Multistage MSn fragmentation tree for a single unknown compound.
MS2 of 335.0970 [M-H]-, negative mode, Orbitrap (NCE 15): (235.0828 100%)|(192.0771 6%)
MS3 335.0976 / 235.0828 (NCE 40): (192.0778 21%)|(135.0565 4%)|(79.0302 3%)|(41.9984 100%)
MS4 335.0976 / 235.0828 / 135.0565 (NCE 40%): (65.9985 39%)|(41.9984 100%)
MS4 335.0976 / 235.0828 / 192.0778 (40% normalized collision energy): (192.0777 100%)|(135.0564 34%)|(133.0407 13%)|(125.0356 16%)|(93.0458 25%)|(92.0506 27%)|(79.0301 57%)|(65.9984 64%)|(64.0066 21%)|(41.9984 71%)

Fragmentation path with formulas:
C12H14F3N4O4-, minus C2H3F3O gives C10H11N4O3-, minus CHNO gives C9H10N3O2-
1. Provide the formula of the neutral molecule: C12H15F3N4O4
2. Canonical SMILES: C(F)(F)(F)COC(=O)NC1CCN(c2cc(=O)n(C)c(=O)[nH]2)C1
